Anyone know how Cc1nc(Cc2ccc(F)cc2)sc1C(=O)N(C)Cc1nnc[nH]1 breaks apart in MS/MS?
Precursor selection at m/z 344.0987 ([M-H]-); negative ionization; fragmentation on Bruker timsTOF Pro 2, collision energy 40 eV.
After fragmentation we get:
- +++, >30%: 70.9969, 206.0450
- ++, 5-30%: 111.0673
- +, <5%: 134.0410, 263.0667
Collision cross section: 181.0
